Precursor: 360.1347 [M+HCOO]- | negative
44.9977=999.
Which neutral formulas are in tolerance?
C12H21N5O3S (0.0 ppm), C10H23FN3O5P (+1.8 ppm), C13H14FN9 (+2.8 ppm), C11H25NO7S (+4.2 ppm); 17 CHNOPSFCl formulas within 5 ppm
Formula:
C12H21N5O3S
Unsaturation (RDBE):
5
Which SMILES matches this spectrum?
CCNC(=O)NC1CCN(S(=O)(=O)c2cnn(C)c2)CC1
Compound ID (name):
3-ethyl-1-{1-[(1-methyl-1H-pyrazol-4-yl)sulfonyl]piperidin-4-yl}urea
Instrument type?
Orbitrap ID-X
Which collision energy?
NCE 20
